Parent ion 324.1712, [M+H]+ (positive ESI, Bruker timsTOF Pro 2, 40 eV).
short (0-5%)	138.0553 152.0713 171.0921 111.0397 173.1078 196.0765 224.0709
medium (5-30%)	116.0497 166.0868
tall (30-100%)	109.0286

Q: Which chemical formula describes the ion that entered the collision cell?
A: C19H22N3O2+
Q: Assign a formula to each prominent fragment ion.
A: 166.0868 C9H12NO2+, 116.0497 C8H6N+, 109.0286 C6H5O2+
Q: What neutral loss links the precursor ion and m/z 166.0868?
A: C10H10N2
Q: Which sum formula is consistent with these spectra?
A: C19H21N3O2
Q: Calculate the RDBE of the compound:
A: 11
Q: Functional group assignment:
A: amide; tertiary amine; nitrile; benzene ring; furan
Q: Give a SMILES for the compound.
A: N1(C(=O)c2ccc(C)o2)CCCN(Cc2ccc(C#N)cc2)CC1
